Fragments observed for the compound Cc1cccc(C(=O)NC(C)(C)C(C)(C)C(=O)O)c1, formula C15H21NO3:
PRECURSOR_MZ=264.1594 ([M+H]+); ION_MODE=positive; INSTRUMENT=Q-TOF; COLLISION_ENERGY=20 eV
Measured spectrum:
strong (>30%): 119.0496 [C8H7O+] 136.0763 [C8H10NO+]
medium (5-30%): 93.0706 [C7H9+] 176.1075 [C11H14NO+] 246.1494 [C15H20NO2+] 264.1603 [C15H22NO3+]
weak (<5%): 91.0551 [C7H7+] 101.0968 [C6H13O+]
